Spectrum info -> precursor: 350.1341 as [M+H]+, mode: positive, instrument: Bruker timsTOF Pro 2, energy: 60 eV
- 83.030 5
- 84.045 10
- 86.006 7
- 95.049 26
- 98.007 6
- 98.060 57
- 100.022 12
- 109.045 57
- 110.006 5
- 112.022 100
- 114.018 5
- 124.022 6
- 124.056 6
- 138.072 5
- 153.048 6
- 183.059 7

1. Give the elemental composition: C17H20FN3O2S
2. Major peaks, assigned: 183.059 C8H11N2OS+, 124.056 C7H7FN+, 112.022 C5H6NS+, 109.045 C7H6F+, 100.022 C4H6NS+, 98.060 C5H8NO+, 86.006 C3H4NS+, 84.045 C4H6NO+
3. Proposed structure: CN(Cc1cccc(F)c1)C(=O)CN1CCOC(c2nccs2)C1
